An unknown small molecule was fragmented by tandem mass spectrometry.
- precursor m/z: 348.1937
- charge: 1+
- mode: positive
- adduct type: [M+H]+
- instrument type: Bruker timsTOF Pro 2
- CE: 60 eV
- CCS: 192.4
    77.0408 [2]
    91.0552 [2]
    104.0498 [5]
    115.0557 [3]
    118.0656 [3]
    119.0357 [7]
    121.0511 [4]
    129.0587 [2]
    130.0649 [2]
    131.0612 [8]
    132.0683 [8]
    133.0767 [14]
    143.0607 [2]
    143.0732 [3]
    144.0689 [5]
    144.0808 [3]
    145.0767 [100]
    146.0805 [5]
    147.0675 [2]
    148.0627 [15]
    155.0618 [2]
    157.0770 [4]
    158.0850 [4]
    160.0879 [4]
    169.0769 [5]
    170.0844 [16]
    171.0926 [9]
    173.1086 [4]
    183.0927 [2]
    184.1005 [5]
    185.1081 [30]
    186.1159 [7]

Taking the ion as [M+H]+, the neutral mass is 348.1937 - 1.0073 = 347.1864 Da.
Within 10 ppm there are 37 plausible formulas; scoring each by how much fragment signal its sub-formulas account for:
C16H22FN7O -1.6 ppm, 98%
C19H21N7 +1.7 ppm, 95%
C18H26ClN5 -3.6 ppm, 95%
C16H25N7S -8.0 ppm, 95%
Result: C19H21N7 (+1.7 ppm, RDBE 13). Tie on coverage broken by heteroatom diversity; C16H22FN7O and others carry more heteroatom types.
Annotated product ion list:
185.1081 C12H13N2+, loss of C7H9N5
171.0926 C11H11N2+, loss of C8H11N5
170.0844 C11H10N2+, loss of C8H12N5
148.0627 C6H6N5+, loss of C13H16N2
145.0767 C9H9N2+, loss of C10H13N5
133.0767 C8H9N2+, loss of C11H13N5
132.0683 C8H8N2+, loss of C11H14N5
Fragment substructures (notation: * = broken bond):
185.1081 *Cc1ccc2c(c1)nc(C)n2C1CC1
171.0926 *c1ccc2c(c1)nc(C)n2C1CC1
170.0844 *c1ccc2c(c1)nc(C)n2C1CC1
145.0767 *Cc1ccc2c(c1)nc(C)n2*
Candidate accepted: Cc1nc2cc(CNc3ncnc4c3ncn4CC)ccc2n1C1CC1, C19H21N7.
